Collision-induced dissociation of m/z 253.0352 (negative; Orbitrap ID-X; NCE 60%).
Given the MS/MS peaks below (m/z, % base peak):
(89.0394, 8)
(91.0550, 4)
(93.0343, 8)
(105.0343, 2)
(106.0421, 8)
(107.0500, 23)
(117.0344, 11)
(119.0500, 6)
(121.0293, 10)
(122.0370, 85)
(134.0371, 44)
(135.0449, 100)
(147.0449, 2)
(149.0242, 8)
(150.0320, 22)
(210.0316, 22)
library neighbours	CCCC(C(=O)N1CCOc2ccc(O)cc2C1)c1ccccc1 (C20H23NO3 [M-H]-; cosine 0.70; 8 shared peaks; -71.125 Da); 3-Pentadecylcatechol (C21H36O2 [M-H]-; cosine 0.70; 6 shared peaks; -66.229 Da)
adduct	[M-H]-
formula	C11H10O7
fragments	150.0320 C8H6O3-, 135.0449 C8H7O2-, 134.0371 C8H6O2-, 122.0370 C7H6O2-, 107.0500 C7H7O-
np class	Polyketides / Cyclic polyketides
name	(+/-)-strobide B
smiles	COc1c(C)c(O)c(C(=O)O)c2c1C(=O)OC2O
reported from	Coccomyces strobi
